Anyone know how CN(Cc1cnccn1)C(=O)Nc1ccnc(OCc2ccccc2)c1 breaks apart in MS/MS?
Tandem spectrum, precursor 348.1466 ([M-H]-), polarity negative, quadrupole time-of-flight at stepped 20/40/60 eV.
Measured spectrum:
strong (>30%): 348.147 [C19H18N5O2-] 305.141
medium (5-30%): 214.087 199.063
weak (<5%): 122.073 [C6H8N3-] 119.026 [C6H3N2O-] 108.033
CCS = 194.9
